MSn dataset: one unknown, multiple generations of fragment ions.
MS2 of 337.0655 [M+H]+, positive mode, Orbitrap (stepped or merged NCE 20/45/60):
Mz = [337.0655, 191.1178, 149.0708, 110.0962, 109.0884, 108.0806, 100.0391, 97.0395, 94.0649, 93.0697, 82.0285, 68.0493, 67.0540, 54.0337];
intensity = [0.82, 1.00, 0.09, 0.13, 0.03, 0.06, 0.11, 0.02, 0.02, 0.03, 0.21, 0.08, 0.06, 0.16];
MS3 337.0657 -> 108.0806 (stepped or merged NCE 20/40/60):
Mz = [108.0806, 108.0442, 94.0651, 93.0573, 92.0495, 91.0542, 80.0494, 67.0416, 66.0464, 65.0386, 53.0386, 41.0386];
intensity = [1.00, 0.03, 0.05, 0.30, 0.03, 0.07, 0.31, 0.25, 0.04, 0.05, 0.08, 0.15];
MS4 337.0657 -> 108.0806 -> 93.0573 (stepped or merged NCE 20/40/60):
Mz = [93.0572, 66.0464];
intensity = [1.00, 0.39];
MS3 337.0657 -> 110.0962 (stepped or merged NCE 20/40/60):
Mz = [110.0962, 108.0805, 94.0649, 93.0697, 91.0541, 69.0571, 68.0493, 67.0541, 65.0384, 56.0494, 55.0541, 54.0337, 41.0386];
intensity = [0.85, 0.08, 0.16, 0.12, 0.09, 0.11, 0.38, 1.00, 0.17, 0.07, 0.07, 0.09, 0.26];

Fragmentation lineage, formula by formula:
C14H18BrN4O+ -(C7H8BrN3O)-> C7H10N+ -(CH3)-> C6H7N+
C14H18BrN4O+ -(C7H6BrN3O)-> C7H12N+
Neutral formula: C14H17BrN4O. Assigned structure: Brc1cnn(C2CC3CCC(C2)N3Cc2cocn2)c1.
